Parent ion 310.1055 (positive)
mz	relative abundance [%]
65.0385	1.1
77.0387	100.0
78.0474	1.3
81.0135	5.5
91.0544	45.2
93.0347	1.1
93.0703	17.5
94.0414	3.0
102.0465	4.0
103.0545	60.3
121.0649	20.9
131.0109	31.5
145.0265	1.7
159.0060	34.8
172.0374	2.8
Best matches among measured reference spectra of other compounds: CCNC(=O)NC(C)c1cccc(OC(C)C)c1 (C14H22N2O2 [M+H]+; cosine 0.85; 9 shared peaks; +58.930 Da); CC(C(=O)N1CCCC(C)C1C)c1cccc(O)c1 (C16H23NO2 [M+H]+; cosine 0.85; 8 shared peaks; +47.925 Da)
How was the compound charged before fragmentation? [M+H]+
Which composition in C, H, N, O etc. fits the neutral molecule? C16H14F3NO2
Top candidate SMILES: CC(c1cccc(O)c1)N(C)C(=O)c1ccc(F)c(F)c1F
So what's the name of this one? 2,3,4-trifluoro-N-[1-(3-hydroxyphenyl)ethyl]-N-methylbenzamide
Instrument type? Bruker timsTOF Pro 2
Energy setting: 60 eV
Collision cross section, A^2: 165.1
